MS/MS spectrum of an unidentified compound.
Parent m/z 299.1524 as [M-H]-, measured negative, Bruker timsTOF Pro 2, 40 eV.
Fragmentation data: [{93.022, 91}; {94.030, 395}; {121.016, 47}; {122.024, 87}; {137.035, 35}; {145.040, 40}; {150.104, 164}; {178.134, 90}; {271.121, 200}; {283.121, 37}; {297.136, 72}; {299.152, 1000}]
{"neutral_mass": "300.1586", "precursor_ion": "C16H19N4O2-", "fragments": "283.121 C15H15N4O2-; 271.121 C14H15N4O2-; 178.134 C10H16N3-; 150.104 C8H12N3-; 145.040 C8H5N2O-; 137.035 C6H5N2O2-; 122.024 C6H4NO2-; 94.030 C5H4NO-", "neutral_losses": "C2H4 (ethylene) to 271.121", "formula": "C16H20N4O2", "rdbe": "9", "groups": "amide; phenol; pyridine; piperidine; pyrazole", "smiles": "CCn1cc(C2CCN(C(=O)c3cccnc3O)CC2)cn1", "name": "3-[4-(1-ethyl-1H-pyrazol-4-yl)piperidine-1-carbonyl]pyridin-2-ol"}
